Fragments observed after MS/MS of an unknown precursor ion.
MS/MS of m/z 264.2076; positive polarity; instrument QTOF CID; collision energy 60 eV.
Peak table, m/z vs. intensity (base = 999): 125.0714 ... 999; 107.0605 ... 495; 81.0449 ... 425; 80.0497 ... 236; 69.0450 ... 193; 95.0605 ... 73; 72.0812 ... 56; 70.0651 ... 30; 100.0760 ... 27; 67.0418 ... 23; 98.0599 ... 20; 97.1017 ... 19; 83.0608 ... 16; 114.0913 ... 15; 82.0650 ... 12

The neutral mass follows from [M+H]+ as 264.2076 - 1.0073 = 263.2003 Da.
5 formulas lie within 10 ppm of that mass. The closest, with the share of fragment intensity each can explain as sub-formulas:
C15H25N3O +2.1 ppm, 100%
C13H30NO2P -4.2 ppm, 81%
C8H22FN9 +8.0 ppm, 16%
Alternative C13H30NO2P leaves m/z 69.0450 unexplained; C15H25N3O annotates it as C3H5N2+.
C15H25N3O (+2.1 ppm, RDBE 5) gives the best fit to the product ions.
Fragment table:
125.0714 C6H9N2O+, loss of C9H17N
107.0605 C6H7N2+, loss of C9H19NO
95.0605 C5H7N2+, loss of C10H19NO
81.0449 C4H5N2+, loss of C11H21NO
80.0497 C5H6N+, loss of C10H20N2O
72.0812 C4H10N+, loss of C11H16N2O
69.0450 C3H5N2+, loss of C12H21NO
Everything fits c1cnn(CC2CN(CC3CCCCC3)CCO2)c1, a C15H25N3O molecule.
